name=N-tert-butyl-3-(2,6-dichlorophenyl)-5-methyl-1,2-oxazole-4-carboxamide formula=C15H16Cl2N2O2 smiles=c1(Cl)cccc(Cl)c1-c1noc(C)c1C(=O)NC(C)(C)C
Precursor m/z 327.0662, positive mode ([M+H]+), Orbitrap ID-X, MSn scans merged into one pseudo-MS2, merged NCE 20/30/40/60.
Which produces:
211.9665/100,
183.9714/51,
156.9605/44,
271.0039/36,
149.0026/12,
114.0337/11,
147.9947/10,
72.9838/8,
108.9839/6,
253.9771/6,
123.9947/5,
43.0178/5,
96.9838/4,
121.9916/4,
327.0663/3,
106.9449/3
